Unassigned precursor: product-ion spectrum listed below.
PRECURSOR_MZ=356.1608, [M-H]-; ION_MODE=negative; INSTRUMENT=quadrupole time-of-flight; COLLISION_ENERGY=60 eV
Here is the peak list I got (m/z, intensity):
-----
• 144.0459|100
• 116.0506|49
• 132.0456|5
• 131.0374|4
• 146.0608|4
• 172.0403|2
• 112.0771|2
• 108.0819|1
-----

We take [M-H]-, so the intact neutral weighs 356.1608 + 1.0073 = 357.1681 Da.
At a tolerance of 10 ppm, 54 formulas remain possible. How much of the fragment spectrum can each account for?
C13H24N7O3P +0.7 ppm, 100%
C19H23N3O4 -2.2 ppm, 100%
C15H19N9O2 +5.3 ppm, 100%
Fragment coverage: C19H23N3O4 equals C15H19N9O2. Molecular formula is C19H23N3O4 (-2.2 ppm, RDBE 10).
Product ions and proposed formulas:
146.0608 C9H8NO-, loss of C10H14N2O3
144.0459 C9H6NO-, loss of C10H16N2O3
132.0456 C8H6NO-, loss of C11H16N2O3
131.0374 C8H5NO-, loss of C11H17N2O3
116.0506 C8H6N-, loss of C11H16N2O4
Confirmed: CNC(=O)C12CCOCC1CN(C(=O)CN1C(=O)Cc3ccccc31)C2 (C19H23N3O4).
